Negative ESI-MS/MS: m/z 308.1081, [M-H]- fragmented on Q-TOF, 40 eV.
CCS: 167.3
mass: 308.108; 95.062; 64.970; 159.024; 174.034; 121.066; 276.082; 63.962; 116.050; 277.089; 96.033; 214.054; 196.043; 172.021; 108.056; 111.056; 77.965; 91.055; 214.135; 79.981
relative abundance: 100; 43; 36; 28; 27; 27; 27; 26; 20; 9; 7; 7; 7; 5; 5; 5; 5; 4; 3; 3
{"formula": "C14H19N3O3S", "smiles": "c1(CNS(=O)(=O)c2c(C)cnn2C)ccc(CCO)cc1"}
